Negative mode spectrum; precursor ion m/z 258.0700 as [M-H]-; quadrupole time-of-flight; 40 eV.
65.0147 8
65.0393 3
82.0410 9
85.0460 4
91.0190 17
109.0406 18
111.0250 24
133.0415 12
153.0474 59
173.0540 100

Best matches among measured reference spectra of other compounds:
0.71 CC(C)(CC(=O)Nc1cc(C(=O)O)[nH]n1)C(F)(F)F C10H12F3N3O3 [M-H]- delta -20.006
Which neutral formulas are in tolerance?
C10H11F2N3O3 (+1.7 ppm), C7H16Cl2FN5 (+2.3 ppm), C13H10FN3O2 (+6.1 ppm), C10H11F6N (-8.8 ppm), C18H10FN (-9.5 ppm); 24 CHNOPSFCl formulas within 10 ppm
Composition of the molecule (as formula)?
C10H11F2N3O3
What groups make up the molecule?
carboxylic acid; amide; pyrazole
Proposed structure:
O=C(CC1CC(F)(F)C1)Nc1cc(C(=O)O)[nH]n1
